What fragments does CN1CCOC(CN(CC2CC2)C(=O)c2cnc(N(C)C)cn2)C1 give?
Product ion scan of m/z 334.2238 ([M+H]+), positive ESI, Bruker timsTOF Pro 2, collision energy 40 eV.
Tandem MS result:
{"mz": [80.038,86.097,88.077,95.061,96.081,112.076,114.092,120.056,122.072,136.088,150.067,152.083,163.099,168.139,280.177], "height": [7,2,3,67,2,7,10,4,33,5,100,5,9,2,5]}
Collision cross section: 182.0
